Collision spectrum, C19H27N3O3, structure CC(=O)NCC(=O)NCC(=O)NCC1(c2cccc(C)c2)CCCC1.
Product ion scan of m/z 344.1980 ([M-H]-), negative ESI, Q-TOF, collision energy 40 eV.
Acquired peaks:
| m/z | rel. int. |
|---|---|
| 87.0564 | 15 |
| 98.0249 | 7 |
| 113.0353 | 5 |
| 129.0672 | 4 |
| 142.0616 | 13 |
| 159.1168 | 7 |
| 245.1667 | 100 |
| 271.1439 | 3 |
| 302.1891 | 85 |
| 344.1988 | 4 |
